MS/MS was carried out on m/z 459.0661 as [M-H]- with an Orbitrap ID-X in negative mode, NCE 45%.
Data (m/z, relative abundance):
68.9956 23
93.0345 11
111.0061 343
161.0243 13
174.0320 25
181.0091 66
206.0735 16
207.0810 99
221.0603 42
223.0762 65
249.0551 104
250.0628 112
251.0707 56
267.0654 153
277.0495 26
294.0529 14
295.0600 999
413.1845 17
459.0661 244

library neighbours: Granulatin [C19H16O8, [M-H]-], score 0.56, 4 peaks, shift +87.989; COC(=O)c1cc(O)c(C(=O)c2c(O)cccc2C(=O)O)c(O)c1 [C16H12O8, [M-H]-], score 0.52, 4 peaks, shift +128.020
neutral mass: 460.0745
formula: C21H14F6O5
fragments: 181.0091 C4H3F6O-, 111.0061 C3H2F3O-
rdbe: 12
class: Phenylpropanoids and polyketides > Coumarins and derivatives > Hydroxycoumarins
smiles: CC(OC(=O)c1ccc(Cc2c(O)c3ccccc3oc2=O)cc1)(C(F)(F)F)C(F)(F)F
name: Tecarfarin
